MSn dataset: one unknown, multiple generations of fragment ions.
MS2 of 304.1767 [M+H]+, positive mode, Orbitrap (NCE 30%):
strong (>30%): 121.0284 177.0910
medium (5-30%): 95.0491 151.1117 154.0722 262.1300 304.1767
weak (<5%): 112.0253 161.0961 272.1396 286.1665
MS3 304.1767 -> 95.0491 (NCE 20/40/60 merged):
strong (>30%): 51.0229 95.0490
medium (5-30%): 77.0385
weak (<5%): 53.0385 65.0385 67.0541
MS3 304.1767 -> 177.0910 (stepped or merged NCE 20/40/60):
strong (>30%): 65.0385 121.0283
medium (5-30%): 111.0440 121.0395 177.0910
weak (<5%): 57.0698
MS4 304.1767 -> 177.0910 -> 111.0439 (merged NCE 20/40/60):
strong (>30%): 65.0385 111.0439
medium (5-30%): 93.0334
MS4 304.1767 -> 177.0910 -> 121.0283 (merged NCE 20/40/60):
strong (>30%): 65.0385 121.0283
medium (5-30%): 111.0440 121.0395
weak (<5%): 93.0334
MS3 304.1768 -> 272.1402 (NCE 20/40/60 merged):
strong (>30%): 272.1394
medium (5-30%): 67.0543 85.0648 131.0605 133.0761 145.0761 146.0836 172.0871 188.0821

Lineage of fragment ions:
C15H22N5O2+ -(C9H15N5O)-> C6H7O+
C15H22N5O2+ -(C4H9N5)-> C11H13O2+ -(C4H8)-> C7H5O2+
C15H22N5O2+ -(H4N2)-> C15H18N3O2+
FORMULA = C15H21N5O2
SMILES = CCCCOc1ccc(C(=O)Nc2nnn(CCC)n2)cc1
